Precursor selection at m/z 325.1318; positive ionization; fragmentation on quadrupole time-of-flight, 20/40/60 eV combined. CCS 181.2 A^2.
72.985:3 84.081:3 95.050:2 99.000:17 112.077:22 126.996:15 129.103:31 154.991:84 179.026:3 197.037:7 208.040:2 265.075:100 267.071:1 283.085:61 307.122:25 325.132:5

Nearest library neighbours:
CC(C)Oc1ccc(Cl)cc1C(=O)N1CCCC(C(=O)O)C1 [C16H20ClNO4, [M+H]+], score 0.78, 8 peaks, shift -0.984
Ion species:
[M+H]+
Computed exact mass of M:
324.1241
Possible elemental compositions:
C16H21ClN2O3 (+1.4 ppm), C12H25N2O4PS (-8.5 ppm), C19H17FN2O2 (-8.9 ppm); 49 CHNOPSFCl formulas within 10 ppm
Assigned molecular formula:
C16H21ClN2O3
Fragment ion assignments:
283.085 C13H16ClN2O3+, 265.075 C13H14ClN2O2+, 154.991 C7H4ClO2+
Which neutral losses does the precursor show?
C3H6 (propene) to 283.085
What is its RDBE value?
7
Assigned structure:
CC(C)Oc1ccc(Cl)cc1C(=O)NCC1CCCC(=O)N1
